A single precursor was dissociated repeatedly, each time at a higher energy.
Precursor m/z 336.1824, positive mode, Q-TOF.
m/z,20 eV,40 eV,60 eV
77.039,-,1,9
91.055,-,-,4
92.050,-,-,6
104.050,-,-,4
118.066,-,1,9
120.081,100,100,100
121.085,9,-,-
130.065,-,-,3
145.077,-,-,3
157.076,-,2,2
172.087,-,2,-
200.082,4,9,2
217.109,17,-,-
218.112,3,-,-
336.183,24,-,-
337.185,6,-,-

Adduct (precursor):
[M+H]+
Main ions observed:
217.109 C11H13N4O+, 120.081 C8H10N+
Proposed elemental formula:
C19H21N5O
Report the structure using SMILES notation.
Cc1cnccc1CCNC(=O)Nc1cnn(-c2ccccc2)c1C
